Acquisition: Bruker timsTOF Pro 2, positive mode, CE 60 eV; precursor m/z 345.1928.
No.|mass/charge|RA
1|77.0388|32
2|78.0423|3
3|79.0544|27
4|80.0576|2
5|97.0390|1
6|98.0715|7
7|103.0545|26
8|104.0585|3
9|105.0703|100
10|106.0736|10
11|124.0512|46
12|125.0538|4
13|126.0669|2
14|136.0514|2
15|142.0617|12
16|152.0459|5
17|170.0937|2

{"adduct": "[M+H]+", "neutral_mass": "344.1848", "precursor_ion": "C18H25N4O3+", "fragments": "124.0512 C5H6N3O+; 105.0703 C8H9+; 103.0545 C8H7+; 79.0544 C6H7+; 77.0388 C6H5+", "diagnostic_ions": "77.0388 = phenyl", "formula": "C18H24N4O3", "rdbe": "9", "groups": "ester; amide; tertiary amine; benzene ring; pyrazole", "smiles": "CCOC(=O)c1cnn(C)c1NC(=O)CN(C)C(C)c1ccccc1", "name": "ethyl 1-methyl-5-{2-[methyl(1-phenylethyl)amino]acetamido}-1H-pyrazole-4-carboxylate"}
